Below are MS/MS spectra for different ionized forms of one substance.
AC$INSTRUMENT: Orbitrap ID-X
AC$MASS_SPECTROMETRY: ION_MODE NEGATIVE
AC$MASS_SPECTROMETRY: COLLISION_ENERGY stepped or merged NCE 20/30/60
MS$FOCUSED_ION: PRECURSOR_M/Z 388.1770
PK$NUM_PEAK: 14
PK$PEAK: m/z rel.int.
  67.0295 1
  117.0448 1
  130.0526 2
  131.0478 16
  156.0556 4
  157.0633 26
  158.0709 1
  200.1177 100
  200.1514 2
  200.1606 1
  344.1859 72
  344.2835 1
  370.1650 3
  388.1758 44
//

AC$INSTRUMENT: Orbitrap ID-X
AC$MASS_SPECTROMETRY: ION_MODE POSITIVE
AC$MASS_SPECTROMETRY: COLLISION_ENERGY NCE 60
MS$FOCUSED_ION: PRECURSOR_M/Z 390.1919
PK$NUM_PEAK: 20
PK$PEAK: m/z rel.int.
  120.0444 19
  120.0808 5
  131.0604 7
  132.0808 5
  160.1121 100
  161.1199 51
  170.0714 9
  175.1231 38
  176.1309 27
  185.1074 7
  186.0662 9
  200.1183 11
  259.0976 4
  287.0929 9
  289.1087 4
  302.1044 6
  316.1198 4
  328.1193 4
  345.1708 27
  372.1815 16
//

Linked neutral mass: 389.1843 from 388.1770 as [M-H]-, 389.1846 from 390.1919 as [M+H]+
{"formula": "C22H23N5O2", "fragments": "from the [M+H]+ precursor, 176.1309 C11H16N2+, 175.1231 C11H15N2+, 161.1199 C11H15N+, 160.1121 C11H14N+, 120.0444 C7H6NO+", "smiles": "c1cc(Nc2ccccc2C(=O)O)nc(Nc2ccc(N3CCCCC3)cc2)n1"}
